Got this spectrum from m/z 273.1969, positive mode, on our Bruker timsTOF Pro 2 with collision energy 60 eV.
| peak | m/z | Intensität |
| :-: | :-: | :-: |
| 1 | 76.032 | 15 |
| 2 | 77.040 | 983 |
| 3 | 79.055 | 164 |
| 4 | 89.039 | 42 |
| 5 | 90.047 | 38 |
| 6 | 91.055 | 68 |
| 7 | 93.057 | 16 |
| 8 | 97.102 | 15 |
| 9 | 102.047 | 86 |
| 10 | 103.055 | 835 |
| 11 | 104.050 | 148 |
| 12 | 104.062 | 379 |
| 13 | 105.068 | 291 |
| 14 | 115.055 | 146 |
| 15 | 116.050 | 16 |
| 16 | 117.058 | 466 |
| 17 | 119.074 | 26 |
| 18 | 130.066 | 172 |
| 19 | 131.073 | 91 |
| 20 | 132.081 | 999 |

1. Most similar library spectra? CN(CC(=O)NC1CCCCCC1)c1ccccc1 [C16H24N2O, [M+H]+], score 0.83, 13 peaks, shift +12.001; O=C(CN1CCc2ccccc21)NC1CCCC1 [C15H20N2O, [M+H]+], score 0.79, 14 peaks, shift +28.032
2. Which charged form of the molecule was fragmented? [M+H-CH3OH]+
3. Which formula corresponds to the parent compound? C18H28N2O2
4. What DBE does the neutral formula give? 6
5. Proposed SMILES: COC(C)c1cccc(NCC(=O)NC2CCCCC2C)c1
6. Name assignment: 2-{[3-(1-methoxyethyl)phenyl]amino}-N-(2-methylcyclohexyl)acetamide
